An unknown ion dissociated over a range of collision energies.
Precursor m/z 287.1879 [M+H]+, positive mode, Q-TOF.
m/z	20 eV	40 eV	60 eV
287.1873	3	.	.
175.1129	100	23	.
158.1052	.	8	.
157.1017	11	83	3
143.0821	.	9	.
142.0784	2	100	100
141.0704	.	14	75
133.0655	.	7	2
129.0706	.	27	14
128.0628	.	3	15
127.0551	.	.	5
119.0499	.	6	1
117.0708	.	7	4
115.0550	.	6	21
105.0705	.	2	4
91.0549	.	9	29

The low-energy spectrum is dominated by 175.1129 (C12H15O+), the high-energy spectrum by 142.0784 (C11H10+).
{"formula": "C16H22N4O", "smiles": "CC(NC(=O)c1ccccc1CC(C)(C)C)c1nc[nH]n1"}
